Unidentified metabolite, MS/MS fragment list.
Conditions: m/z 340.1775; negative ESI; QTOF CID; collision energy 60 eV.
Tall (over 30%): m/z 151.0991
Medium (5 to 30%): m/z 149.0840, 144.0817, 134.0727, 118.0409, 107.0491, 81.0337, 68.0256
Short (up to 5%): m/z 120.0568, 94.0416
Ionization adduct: [M-H]-. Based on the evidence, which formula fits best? C18H23N5O2. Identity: 3,4-dimethyl-N-{2-oxo-2-[2-(1H-1,2,4-triazol-3-yl)piperidin-1-yl]ethyl}benzamide. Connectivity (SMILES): Cc1ccc(C(=O)NCC(=O)N2CCCCC2c2nc[nH]n2)cc1C.
